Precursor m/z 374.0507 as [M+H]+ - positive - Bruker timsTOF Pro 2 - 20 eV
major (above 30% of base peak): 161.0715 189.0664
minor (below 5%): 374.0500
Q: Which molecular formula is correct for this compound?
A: C17H16BrN3O2
Q: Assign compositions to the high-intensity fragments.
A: 189.0664 C10H9N2O2+; 161.0715 C9H9N2O+
Q: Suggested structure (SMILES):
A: Cc1ccc(NC(=O)Cn2c(=O)n(C)c3ccccc32)c(Br)c1
